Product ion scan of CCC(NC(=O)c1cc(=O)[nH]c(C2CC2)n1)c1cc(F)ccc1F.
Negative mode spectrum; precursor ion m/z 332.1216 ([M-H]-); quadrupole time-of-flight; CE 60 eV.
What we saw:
tall: 135.0559 [C7H7N2O-]; 93.0142 [C6H2F-]; 66.0352 [C4H4N-]; 160.0510 [C8H6N3O-]; 113.0202 [C6H3F2-]; 133.0409 [C7H5N2O-]; 134.0478 [C7H6N2O-]
medium: 73.0079 [C6H-]; 109.0417; 65.9979; 67.0061; 282.0690 [C15H9FN3O2-]
Ion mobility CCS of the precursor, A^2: 184.9
